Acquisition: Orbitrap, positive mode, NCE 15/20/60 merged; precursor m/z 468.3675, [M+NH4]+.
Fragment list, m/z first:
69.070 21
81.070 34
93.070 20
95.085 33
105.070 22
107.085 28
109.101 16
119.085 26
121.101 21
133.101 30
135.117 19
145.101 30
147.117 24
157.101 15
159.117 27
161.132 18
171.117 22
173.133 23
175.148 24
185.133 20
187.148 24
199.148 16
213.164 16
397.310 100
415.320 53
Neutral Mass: 450.3345
Candidate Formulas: C22H47ClN4O3 (0.0 ppm), C25H48F2O2S (-1.4 ppm), C27H46O5 (-1.9 ppm), C24H47FO6 (-4.4 ppm); 17 CHNOPSFCl formulas within 5 ppm
Formula: C27H46O5
Fragments: 415.320 C27H43O3+; 397.310 C27H41O2+; 81.070 C6H9+
Smiles: CCC1C(O)C2C(CC(O)C3(C)C(C(C)CC(C)C(=O)O)CCC23)C2(C)CCC(O)CC12
